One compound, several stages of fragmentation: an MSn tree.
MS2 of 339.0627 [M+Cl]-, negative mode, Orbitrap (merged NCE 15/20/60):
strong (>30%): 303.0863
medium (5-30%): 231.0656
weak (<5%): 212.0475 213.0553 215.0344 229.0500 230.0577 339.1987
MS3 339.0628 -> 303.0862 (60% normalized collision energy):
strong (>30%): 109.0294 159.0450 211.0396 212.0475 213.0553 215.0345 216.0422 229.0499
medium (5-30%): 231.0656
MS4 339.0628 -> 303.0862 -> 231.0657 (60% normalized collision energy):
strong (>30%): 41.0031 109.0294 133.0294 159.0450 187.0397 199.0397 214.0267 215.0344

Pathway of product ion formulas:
C16H16ClO6- -(ClH)-> C16H15O6- -(C3H4O2)-> C13H11O4-
Which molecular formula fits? C16H16O6. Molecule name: (R)-7-(Hydroxymethyl)-7,8-dihydro-6H-dibenzo[b,d]oxocine-3,7,10,11-tetraol. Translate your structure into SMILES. OCC1(O)COc2cc(O)ccc2-c2cc(O)c(O)cc2C1. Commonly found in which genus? Biancaea.
